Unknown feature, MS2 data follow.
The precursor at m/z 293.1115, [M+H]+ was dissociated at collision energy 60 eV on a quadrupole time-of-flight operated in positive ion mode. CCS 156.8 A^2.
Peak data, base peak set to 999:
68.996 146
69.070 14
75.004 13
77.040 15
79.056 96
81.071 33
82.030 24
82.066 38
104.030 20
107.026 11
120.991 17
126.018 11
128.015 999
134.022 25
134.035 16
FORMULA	C12H15F3N2O3
GROUPS	amide, trifluoromethyl
SMILES	C(=O)(NCC1(C)CCOC1)c1c(C)noc1C(F)(F)F
